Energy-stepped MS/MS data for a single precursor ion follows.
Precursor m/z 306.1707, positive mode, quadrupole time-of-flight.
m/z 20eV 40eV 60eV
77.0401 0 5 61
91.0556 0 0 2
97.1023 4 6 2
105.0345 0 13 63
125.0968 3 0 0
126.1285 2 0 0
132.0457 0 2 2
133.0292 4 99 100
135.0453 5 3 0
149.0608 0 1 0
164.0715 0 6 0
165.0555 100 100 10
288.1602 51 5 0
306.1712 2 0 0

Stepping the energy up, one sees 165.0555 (C9H9O3+) lose its lead to 133.0292 (C8H5O2+).
Which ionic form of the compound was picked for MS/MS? [M+H]+
Composition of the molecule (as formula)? C17H23NO4
Enter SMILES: COc1ccc(CNC(=O)C2CCCC(C)C2)cc1C(=O)O
